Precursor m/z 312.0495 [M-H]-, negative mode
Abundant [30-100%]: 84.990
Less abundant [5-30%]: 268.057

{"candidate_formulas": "C11H11F4NO5 (-1.8 ppm), C14H10F3NO4 (+1.9 ppm), C15H6F3N5 (-2.4 ppm); 30 CHNOPSFCl formulas within 5 ppm", "formula": "C14H10F3NO4", "smiles": "O=C(O)c1c(-c2ccccc2OC(F)(F)F)noc1C1CC1", "instrument": "Orbitrap ID-X", "collision_energy": "merged NCE 15/20/60"}
